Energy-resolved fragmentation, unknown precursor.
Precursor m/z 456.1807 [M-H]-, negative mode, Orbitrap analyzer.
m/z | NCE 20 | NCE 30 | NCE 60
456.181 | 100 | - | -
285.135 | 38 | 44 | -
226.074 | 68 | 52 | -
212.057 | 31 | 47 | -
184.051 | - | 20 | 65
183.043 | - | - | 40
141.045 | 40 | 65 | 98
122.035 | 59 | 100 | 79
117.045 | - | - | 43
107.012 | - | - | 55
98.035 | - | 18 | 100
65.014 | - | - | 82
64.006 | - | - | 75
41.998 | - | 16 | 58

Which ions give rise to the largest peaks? 226.074 C11H8N5O-, 212.057 C10H6N5O-, 141.045 C9H5N2-, 41.998 CNO-. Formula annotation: C24H23N7O3. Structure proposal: O=C(Cn1cnc2c(nnn2-c2ccccc2)c1=O)NCc1ccccc1CN1CCCC1=O.
